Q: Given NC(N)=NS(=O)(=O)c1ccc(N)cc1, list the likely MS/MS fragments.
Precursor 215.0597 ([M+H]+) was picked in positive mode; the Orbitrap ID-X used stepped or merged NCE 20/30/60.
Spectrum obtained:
43.0289 (4, CH3N2+), 60.0554 (58, CH6N3+), 65.0382 (60), 80.0491 (12), 92.0492 (52, C6H6N+), 108.0441 (43), 110.0597 (10), 122.0018 (2, CH4N3O2S+), 156.0113 (100, C6H6NO2S+), 215.0598 (24, C7H11N4O2S+)
